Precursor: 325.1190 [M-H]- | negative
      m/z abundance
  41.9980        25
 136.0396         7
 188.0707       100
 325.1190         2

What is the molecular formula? C18H18N2O4. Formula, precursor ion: C18H17N2O4-. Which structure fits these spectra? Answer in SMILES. c1ccc2c(c1)C(O)(CNC(=O)Nc1ccc3c(c1)OCO3)CC2. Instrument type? Orbitrap ID-X. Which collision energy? 20% (normalized).
